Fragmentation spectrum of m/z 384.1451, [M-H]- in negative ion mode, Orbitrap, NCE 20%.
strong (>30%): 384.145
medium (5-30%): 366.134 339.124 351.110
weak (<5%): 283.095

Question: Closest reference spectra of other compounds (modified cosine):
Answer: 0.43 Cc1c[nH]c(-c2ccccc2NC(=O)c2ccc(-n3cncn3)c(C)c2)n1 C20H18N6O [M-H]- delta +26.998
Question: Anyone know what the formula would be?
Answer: C22H19N5O2
Question: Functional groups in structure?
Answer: amide, ketone, nitrile, benzene ring, pyrazole
Question: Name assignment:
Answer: Acumapimod
Question: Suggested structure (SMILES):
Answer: c1(C#N)cccc(C(=O)c2cnn(-c3cc(C(=O)NC4CC4)ccc3C)c2N)c1
